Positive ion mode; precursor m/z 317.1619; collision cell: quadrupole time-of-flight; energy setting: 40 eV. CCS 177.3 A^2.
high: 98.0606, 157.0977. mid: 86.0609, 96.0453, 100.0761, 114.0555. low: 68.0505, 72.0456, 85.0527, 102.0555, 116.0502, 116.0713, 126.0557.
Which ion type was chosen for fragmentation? [M+H]+. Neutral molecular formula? C16H20N4O3. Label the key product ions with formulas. 157.0977 C7H13N2O2+; 114.0555 C5H8NO2+; 100.0761 C5H10NO+; 98.0606 C5H8NO+; 86.0609 C4H8NO+. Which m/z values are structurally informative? 100.0761 = methylene-morpholinium. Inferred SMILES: N1(CC(=O)NCc2cccc(C#N)c2)CCOC(C(=O)NC)C1.
